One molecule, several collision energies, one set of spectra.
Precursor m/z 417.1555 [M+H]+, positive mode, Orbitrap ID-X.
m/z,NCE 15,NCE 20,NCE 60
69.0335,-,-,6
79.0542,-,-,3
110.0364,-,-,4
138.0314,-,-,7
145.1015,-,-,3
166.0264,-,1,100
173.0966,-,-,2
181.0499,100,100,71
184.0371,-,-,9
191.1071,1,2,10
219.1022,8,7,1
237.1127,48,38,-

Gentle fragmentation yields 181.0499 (C9H9O4+) as the main ion, while stronger fragmentation makes 166.0264 (C8H6O4+) the main ion.
1. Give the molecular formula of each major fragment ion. 237.1127 C13H17O4+, 191.1071 C12H15O2+, 181.0499 C9H9O4+, 166.0264 C8H6O4+
2. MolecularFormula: C22H24O8
3. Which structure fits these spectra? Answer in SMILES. CC=CC1=CC2=C(CO1)C(=O)C(C)(O)C(OC(=O)c1c(O)cc(OC)c(O)c1C)C2
